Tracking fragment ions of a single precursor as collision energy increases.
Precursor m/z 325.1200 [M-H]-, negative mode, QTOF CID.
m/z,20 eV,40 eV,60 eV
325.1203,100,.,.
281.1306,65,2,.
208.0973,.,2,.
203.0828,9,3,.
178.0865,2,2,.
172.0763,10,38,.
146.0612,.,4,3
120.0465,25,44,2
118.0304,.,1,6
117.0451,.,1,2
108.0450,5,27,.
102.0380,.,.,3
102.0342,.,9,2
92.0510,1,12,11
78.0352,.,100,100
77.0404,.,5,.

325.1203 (C18H17N2O4-) dominates at low energy and 78.0352 (C5H4N-) at high energy.
1. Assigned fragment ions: 281.1306 C17H17N2O2-, 120.0465 C7H6NO-, 108.0450 C6H6NO-, 92.0510 C6H6N-, 78.0352 C5H4N-
2. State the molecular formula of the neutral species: C18H18N2O4
3. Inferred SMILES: O=C(O)c1cccc(C(=O)NC2CCCOC2c2ccncc2)c1
